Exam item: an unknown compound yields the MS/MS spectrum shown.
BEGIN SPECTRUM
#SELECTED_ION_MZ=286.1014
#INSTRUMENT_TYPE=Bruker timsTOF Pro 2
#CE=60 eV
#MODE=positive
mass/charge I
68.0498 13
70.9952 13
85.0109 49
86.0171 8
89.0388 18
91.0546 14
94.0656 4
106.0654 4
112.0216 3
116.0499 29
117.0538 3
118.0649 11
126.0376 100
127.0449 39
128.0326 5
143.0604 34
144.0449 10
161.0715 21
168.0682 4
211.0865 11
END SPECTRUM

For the [M+H]+ case the neutral comes to 286.1014 - 1.0073 = 285.0941 Da.
Note: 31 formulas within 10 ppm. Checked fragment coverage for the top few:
C7H17ClFN7S +0.9 ppm, 86%
C15H15N3OS +1.9 ppm, 96%
C12H16FN3O2S -2.1 ppm, 93%
C8H12FN9S +7.3 ppm, 88%
C12H19N3OS2 -9.9 ppm, 81%
Formula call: C15H15N3OS | +1.9 ppm | RDBE 10
Observed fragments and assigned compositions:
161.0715 C9H9N2O+, loss of C6H7NS
144.0449 C9H6NO+, loss of C6H10N2S
143.0604 C9H7N2+, loss of C6H9NOS
126.0376 C6H8NS+, loss of C9H8N2O
112.0216 C5H6NS+, loss of C10H10N2O
Give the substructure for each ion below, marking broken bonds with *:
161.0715 *n1cnc2ccc(C)cc2c1=O
126.0376 *Cc1sc(C)nc1C
112.0216 *c1sc(C)nc1C
ID: Cc1ccc2ncn(Cc3sc(C)nc3C)c(=O)c2c1  FORMULA: C15H15N3OS
